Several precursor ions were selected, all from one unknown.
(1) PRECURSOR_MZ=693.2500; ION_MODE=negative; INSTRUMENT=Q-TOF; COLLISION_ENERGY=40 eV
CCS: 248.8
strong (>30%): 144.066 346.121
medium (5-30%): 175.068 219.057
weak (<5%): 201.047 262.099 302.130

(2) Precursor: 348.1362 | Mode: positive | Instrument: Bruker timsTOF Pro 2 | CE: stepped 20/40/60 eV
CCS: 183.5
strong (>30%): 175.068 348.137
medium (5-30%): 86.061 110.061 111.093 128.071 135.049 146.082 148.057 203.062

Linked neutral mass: 347.1286 from 693.2500 as [2M-H]-, 347.1289 from 348.1362 as [M+H]+
Molecular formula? C17H18FN3O4. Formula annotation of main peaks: from the [2M-H]- precursor, 346.121 C17H17FN3O4-; 175.068 C10H8FN2-; 144.066 C6H10NO3-. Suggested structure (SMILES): O=C(O)CC1CN(C(=O)Cc2ccn(-c3ccc(F)cc3)n2)CCO1.
